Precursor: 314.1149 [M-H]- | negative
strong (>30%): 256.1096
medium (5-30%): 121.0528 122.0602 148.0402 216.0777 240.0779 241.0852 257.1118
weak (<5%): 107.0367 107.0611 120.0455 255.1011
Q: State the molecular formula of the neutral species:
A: C16H17N3O4
Q: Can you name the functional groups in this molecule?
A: carboxylic acid, amide, benzene ring, pyrazole
Q: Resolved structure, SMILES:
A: Cc1cc(OCC(=O)O)ccc1NC(=O)c1cnn(C2CC2)c1
Q: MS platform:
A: Bruker timsTOF Pro 2
Q: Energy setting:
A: 40 eV
Q: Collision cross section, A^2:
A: 172.1
